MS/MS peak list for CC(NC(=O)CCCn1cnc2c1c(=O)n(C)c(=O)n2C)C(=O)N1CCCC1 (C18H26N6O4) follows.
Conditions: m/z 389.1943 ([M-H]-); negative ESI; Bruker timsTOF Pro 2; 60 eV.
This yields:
high (above 30% of base peak):
179.0568; 164.0338; 122.0360
mid (5-30%):
179.0635; 135.0066
low (below 5%):
135.0350; 135.0312
Collision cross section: 199.2
